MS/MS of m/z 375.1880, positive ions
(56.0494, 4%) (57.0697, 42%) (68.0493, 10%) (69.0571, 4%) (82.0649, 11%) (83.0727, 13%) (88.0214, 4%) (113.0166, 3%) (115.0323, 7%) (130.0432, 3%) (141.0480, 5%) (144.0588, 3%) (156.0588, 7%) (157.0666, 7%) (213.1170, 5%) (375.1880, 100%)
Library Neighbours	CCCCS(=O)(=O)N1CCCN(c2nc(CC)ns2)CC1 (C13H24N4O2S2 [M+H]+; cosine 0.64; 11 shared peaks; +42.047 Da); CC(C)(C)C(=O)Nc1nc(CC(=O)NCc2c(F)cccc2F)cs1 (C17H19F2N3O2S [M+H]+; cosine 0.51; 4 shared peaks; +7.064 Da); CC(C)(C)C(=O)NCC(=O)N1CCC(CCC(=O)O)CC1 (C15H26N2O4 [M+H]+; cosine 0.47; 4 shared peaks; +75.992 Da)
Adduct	[M+H]+
Candidate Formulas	C16H30N4O2S2 (-0.8 ppm), C16H25ClF2N6 (+2.7 ppm), C18H31ClN2O2S (+3.3 ppm), C17H31N2O3PS (+3.8 ppm); 37 CHNOPSFCl formulas within 5 ppm
Formula	C16H30N4O2S2
Diagnostic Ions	57.0697 = butyl cation
Smiles	CCc1nsc(N2CCCN(S(=O)(=O)CCCC(C)(C)C)CC2)n1
Instrument	Orbitrap ID-X
Collision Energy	merged NCE 20/45/60
